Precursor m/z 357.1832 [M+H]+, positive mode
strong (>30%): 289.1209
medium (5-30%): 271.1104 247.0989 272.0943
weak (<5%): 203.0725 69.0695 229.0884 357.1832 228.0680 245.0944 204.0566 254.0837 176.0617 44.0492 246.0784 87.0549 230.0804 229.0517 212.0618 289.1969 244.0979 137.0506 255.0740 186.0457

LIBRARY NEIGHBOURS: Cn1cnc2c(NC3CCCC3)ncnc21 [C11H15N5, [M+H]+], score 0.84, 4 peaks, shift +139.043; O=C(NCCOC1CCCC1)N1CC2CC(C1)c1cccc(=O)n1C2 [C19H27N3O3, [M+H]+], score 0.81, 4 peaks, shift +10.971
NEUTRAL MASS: 356.1761
CANDIDATE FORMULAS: C18H21FN6O (-0.5 ppm), C10H23ClF2N10 (-1.3 ppm), C17H31ClF2OS (+2.0 ppm), C14H30Cl2N4O2 (+3.8 ppm); 31 CHNOPSFCl formulas within 5 ppm
FORMULA: C18H21FN6O
FRAGMENTS: 289.1209 C13H14FN6O+, 272.0943 C13H11FN5O+, 271.1104 C13H12FN6+, 69.0695 C5H9+
SMILES: c1(-n2ncc3c(NCCO)nc(NC4CCCC4)nc32)ccc(F)cc1
INSTRUMENT: Orbitrap ID-X
COLLISION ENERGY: NCE 45
